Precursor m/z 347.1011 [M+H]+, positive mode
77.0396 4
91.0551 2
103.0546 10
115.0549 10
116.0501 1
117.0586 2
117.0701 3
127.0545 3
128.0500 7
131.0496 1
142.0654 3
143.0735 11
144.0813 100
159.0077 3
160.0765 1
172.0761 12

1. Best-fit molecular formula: C18H13F3N2O2
2. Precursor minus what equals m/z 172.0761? C7H4F3NO
3. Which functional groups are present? amide; benzene ring; pyridine; aryl fluoride
4. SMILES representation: Cn1c(=O)c(CNC(=O)c2ccc(F)c(F)c2F)cc2ccccc21
5. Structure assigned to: 2,3,4-trifluoro-N-[(1-methyl-2-oxo-1,2-dihydroquinolin-3-yl)methyl]benzamide
6. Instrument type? Bruker timsTOF Pro 2
7. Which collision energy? 60 eV
8. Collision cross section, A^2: 175.2
